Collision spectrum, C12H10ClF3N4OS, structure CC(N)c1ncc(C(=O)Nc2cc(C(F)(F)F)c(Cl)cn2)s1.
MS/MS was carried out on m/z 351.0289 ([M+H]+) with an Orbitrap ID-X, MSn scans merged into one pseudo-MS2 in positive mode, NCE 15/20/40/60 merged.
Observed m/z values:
Big peaks [30-100%]: [58.9949 112.0213 [C5H6NS+] 334.0020 [C12H8ClF3N3OS+]]
Mid-size peaks [5-30%]: [86.0057 [C3H4NS+] 197.9927 222.9882 [C7H3ClF3N2O+] 351.0284 [C12H11ClF3N4OS+]]
Small peaks [0-5%]: [44.0492 [C2H6N+] 280.9758 307.9866 [C10H6ClF3N3OS+]]
